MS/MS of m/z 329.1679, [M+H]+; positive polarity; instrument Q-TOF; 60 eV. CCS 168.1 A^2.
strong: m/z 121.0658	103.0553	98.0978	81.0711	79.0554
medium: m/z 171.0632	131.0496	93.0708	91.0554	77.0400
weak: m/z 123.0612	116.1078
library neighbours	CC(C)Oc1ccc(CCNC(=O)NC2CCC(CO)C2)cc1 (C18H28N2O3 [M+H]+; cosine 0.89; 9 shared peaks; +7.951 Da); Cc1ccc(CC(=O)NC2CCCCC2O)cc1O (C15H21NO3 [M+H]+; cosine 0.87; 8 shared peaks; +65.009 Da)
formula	C16H22F2N2O3
fragments	171.0632 C9H9F2O+, 131.0496 C9H7O+, 98.0978 C6H12N+, 81.0711 C6H9+
smiles	N(CCc1ccc(OC(F)F)cc1)C(=O)NCC1CCCC1O
